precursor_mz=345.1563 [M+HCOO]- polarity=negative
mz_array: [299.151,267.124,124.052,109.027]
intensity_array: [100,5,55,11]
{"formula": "C16H20N4O2", "neutral_losses": "CH2O2 (formic acid from the adduct) to 299.151", "smiles": "c1cc(C)cc(C(C)CNC(=O)Nc2cncnc2OC)c1", "name": "3-(4-methoxypyrimidin-5-yl)-1-[2-(3-methylphenyl)propyl]urea", "instrument": "Bruker timsTOF Pro 2", "collision_energy": "20 eV", "ccs": "270.3"}
